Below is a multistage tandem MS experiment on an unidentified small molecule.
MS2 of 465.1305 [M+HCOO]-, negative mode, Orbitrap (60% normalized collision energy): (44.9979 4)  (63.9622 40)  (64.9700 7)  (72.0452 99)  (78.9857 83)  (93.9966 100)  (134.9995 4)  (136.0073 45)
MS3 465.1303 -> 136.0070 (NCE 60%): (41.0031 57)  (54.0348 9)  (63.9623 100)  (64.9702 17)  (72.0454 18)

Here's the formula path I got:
C19H24F3N2O6S- -(C16H18F3NO3)-> C3H6NO3S-
formula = C18H23F3N2O4S
smiles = CNC(=O)CS(=O)(=O)C1CCN(C(=O)CCc2ccc(C(F)(F)F)cc2)CC1
